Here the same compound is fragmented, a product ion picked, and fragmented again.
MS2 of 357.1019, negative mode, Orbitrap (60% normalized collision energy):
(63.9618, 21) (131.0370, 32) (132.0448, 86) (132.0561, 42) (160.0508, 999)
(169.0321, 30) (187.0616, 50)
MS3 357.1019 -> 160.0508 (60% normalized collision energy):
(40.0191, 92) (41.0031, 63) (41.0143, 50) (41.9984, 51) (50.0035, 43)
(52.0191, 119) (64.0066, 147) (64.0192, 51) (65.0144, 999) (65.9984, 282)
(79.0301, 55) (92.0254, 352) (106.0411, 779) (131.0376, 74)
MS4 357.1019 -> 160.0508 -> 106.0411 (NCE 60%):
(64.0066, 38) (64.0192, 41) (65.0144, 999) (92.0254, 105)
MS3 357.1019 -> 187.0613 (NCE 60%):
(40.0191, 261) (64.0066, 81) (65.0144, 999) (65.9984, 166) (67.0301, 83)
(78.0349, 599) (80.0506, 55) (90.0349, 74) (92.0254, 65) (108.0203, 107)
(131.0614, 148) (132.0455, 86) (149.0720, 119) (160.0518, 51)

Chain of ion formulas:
C17H17N4O3S- -(C9H11NO2S)-> C8H6N3O- -(C3H2O)-> C5H4N3-
C17H17N4O3S- -(C8H10O2S)-> C9H7N4O-
1. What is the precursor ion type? [M-H]-
2. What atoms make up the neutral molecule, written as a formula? C17H18N4O3S
3. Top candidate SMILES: CCc1ccccc1S(=O)(=O)N1CCc2nc3cc[nH]n3c(=O)c2C1
